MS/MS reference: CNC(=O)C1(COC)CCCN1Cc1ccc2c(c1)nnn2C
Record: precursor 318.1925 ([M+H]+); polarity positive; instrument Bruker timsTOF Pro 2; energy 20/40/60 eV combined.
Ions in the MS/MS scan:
strong (>30%): 103.0421 118.0657 146.0718
medium (5-30%): 76.0316 77.0394 91.0548 259.1561 318.1929
weak (<5%): 114.0918 171.1135
Collision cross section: 178.9
